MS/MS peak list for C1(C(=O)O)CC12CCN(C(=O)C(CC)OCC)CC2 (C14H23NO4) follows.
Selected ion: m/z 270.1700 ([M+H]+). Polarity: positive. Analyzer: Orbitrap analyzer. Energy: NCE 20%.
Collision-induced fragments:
59.0491	474
87.0804	999
121.0649	20
138.0914	363
156.1019	596
182.0813	81
200.0919	37
206.1178	270
210.1128	31
224.1284	50
252.1593	59
270.1703	716
